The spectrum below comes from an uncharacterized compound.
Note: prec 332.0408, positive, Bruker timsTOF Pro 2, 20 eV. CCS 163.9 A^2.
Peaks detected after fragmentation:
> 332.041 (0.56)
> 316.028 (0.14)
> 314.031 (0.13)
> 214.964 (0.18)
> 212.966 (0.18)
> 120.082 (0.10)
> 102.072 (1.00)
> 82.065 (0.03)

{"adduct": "[M+H]+", "neutral_losses": "H2O (water) to 314.031", "formula": "C12H15BrFN3O2", "groups": "amide; alcohol; pyrrolidine; pyrazole; aryl bromide", "smiles": "C1(CO)CC(F)CN1C(=O)c1[nH]nc(C2CC2)c1Br"}
